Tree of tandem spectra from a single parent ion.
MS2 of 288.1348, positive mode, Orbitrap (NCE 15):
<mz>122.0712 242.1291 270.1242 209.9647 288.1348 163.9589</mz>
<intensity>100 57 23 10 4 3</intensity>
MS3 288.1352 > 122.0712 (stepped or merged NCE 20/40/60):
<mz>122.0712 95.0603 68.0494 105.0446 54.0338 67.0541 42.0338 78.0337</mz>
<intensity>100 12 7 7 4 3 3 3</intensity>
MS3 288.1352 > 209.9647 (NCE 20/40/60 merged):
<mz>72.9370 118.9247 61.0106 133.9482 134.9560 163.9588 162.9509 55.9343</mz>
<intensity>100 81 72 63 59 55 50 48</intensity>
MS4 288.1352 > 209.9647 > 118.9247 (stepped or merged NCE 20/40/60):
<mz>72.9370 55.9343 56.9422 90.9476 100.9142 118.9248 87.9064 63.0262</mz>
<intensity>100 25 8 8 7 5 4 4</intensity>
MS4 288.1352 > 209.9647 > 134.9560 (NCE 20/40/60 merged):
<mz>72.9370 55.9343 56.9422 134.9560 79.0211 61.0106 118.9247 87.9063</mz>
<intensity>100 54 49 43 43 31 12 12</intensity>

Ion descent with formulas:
C15H18N3O3+ -(C9H10O3)-> C6H8N3+
ADDUCT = [M+H]+
FORMULA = C15H17N3O3
SMILES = COc1cccc(C(O)C(=O)N2CCc3cn[nH]c3C2)c1
